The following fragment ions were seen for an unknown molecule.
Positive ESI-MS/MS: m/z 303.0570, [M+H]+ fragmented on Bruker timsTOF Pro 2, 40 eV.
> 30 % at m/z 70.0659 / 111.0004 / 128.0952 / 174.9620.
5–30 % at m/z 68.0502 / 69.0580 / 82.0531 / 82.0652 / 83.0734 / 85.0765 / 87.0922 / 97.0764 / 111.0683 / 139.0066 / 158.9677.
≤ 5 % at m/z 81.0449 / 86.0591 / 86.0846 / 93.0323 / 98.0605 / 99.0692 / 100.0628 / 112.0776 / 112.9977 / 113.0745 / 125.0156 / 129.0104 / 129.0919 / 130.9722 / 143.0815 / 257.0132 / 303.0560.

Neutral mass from [M+H]+: 303.0570 - 1.0073 = 302.0497 Da.
66 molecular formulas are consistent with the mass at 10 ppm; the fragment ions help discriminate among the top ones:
C12H15ClN2O3S +1.8 ppm, 99%
C11H15N2O4PS +2.3 ppm, 99%
C10H14N4O3S2 -3.3 ppm, 98%
C10H11FN4O4S +4.0 ppm, 99%
C12H15ClN2O3S or C11H15N2O4PS? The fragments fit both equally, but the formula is C12H15ClN2O3S (+1.8 ppm, RDBE 6).
What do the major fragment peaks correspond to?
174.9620 C6H4ClO2S+, loss of C6H12N2O
128.0952 C6H12N2O+, loss of C6H4ClO2S
111.0004 C6H4Cl+, loss of C6H12N2O3S
87.0922 C4H11N2+, loss of C8H5ClO3S
70.0659 C4H8N+, loss of C8H8ClNO3S; pyrrolinium (proline/pyrrolidine immonium)
ID: NC1CCN(C(=O)CS(=O)(=O)c2ccc(Cl)cc2)C1  FORMULA: C12H15ClN2O3S
The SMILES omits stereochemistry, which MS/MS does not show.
